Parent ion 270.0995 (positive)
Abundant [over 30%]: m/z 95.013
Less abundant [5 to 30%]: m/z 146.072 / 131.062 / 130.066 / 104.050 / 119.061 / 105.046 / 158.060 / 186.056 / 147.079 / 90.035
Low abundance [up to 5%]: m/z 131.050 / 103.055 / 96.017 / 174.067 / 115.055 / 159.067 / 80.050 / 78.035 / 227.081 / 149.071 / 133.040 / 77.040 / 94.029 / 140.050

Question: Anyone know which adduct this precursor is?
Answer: [M+H]+
Question: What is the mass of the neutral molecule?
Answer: 269.0913
Question: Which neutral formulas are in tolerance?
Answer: C13H11N5O2 (+3.5 ppm), C9H16FNO7 (+4.2 ppm), C8H12ClN9 (+6.7 ppm), C10H17F2NO3S (+9.3 ppm), C10H21ClNO3P (-9.4 ppm); 21 CHNOPSFCl formulas within 10 ppm
Question: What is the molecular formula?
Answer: C13H11N5O2
Question: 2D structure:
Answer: Cc1nnnn1-c1cccc(NC(=O)c2ccco2)c1
Question: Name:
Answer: N-[3-(5-methyl-1H-1,2,3,4-tetrazol-1-yl)phenyl]furan-2-carboxamide
Question: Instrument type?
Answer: Bruker timsTOF Pro 2
Question: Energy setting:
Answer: 40 eV
Question: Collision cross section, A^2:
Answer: 165.5
